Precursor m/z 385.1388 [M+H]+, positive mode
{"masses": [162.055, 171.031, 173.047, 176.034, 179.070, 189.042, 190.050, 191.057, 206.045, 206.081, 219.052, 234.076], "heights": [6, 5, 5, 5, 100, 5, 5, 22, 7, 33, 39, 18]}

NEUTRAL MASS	384.1321
CANDIDATE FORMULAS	C20H20N2O6 (-1.6 ppm), C11H25ClF3N4O3P (+2.7 ppm), C19H23F2O4P (+3.4 ppm); 64 CHNOPSFCl formulas within 5 ppm
FORMULA	C20H20N2O6
PRECURSOR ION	C20H21N2O6+
SMILES	c1cccc(C(NC(=O)c2cc3cc(OC)c(OC)c(OC)c3[nH]2)C(=O)O)c1
INSTRUMENT	Orbitrap ID-X
COLLISION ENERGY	NCE 60
